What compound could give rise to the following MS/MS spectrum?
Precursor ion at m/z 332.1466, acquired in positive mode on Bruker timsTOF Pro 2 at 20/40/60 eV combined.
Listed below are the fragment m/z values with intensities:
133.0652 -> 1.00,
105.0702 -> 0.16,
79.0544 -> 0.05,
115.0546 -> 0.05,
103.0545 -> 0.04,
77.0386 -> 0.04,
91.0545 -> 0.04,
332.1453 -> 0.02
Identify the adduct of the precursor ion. [M+H]+
Deduce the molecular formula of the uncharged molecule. C19H19F2NO2
Detected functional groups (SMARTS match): amide; benzene ring
Proposed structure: N(C(=O)CC1OCCc2ccccc21)c1cccc(C(C)(F)F)c1
